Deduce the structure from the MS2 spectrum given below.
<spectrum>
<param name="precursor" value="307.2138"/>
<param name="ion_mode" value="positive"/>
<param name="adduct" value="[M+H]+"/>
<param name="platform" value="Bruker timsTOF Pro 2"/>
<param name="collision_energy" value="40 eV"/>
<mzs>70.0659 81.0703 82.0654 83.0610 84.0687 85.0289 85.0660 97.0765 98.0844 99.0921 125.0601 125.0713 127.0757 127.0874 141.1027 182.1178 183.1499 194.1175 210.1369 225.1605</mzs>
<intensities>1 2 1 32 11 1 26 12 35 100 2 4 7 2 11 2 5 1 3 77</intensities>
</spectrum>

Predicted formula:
C16H26N4O2
Assigned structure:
CN1CCN(C(=O)CC2CCCCO2)CC1c1nccn1C
